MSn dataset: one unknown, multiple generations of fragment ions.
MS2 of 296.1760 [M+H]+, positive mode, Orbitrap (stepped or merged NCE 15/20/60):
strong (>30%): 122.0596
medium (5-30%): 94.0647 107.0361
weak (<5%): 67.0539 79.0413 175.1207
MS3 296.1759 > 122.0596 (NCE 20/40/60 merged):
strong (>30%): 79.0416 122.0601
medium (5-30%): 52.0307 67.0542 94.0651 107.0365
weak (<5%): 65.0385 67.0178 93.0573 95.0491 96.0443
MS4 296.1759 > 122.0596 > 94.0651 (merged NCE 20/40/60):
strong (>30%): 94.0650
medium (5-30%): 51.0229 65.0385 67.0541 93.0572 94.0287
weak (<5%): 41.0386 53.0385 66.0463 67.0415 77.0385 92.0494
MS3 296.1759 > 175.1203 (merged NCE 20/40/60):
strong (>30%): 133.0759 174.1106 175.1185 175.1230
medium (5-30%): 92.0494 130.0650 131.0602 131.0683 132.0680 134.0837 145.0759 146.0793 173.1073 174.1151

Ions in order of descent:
C18H22N3O+ -(C11H14N2)-> C7H8NO+ -(CO)-> C6H8N+
So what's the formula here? C18H21N3O
Resolved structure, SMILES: CCc1[nH]ccc1C(=O)N1CCN(C2CC2)c2ccccc21
